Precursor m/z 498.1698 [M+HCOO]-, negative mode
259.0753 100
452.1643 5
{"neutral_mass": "453.1722", "formula": "C24H27N3O4S", "fragments": "452.1643 C24H26N3O4S-, 259.0753 C10H15N2O4S-", "neutral_losses": "CH2O2 (formic acid from the adduct) to 452.1643", "groups": "amide; lactam; sulfone; tertiary amine; benzene ring", "smiles": "O=C(NCCN1CCS(=O)(=O)CC1)C1CC(=O)N(c2ccc3c(c2)Cc2ccccc2-3)C1", "instrument": "Orbitrap ID-X", "collision_energy": "NCE 15"}
